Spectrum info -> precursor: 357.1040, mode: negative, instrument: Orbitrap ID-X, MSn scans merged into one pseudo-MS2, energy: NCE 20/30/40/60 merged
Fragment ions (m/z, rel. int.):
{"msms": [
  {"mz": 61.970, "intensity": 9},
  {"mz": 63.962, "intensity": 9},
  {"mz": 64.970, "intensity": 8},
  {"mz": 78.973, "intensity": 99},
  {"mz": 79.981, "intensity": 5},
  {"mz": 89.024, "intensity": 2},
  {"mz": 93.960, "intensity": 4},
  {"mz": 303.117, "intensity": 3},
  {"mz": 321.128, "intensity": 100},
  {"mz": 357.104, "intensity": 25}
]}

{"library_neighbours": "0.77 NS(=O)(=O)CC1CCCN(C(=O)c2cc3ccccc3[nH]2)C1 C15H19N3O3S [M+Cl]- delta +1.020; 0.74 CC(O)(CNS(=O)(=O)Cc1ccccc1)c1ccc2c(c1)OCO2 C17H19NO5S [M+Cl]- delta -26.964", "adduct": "[M+Cl]-", "formula": "C16H22N2O3S", "neutral_losses": "ClH (hydrogen chloride) to 321.128", "smiles": "NS(=O)(=O)Cc1cccc(C(=O)NC2CC23CCCCC3)c1"}
